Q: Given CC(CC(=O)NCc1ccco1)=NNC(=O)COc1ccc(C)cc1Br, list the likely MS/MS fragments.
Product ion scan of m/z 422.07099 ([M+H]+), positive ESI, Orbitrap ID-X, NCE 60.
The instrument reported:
Small: 198.97484 [C8H8BrO+]; 120.05649; 84.04404 [C4H6NO+]; 56.04923 [C3H6N+]
Medium: 99.05486 [C4H7N2O+]; 53.03832 [C4H5+]; 83.05995 [C4H7N2+]; 111.05489 [C5H7N2O+]; 92.06162 [C7H8+]
Large: 81.03307 [C5H5O+]
